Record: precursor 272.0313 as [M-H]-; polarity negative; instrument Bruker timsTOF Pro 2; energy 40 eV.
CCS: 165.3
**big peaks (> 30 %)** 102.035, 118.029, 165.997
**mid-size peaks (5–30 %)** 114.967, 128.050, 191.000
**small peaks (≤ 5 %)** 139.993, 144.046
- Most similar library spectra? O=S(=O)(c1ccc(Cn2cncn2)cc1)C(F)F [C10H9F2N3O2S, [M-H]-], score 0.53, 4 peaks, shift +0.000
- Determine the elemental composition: C10H9F2N3O2S
- Main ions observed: 191.000 C7H5F2O2S-; 114.967 CHF2O2S-
- Predicted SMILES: n1nccn1Cc1ccc(S(=O)(=O)C(F)F)cc1
